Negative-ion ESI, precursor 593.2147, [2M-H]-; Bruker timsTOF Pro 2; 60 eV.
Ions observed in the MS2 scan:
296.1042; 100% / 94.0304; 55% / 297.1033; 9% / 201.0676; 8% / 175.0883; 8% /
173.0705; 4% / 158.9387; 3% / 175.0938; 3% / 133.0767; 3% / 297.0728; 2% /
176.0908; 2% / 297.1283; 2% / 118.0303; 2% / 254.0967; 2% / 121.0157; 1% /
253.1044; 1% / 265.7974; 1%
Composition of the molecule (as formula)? C16H15N3O3. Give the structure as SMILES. Oc1ccc(C(=O)Nc2cccc(N3CCCC3=O)c2)cn1. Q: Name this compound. 6-hydroxy-N-[3-(2-oxopyrrolidin-1-yl)phenyl]pyridine-3-carboxamide.
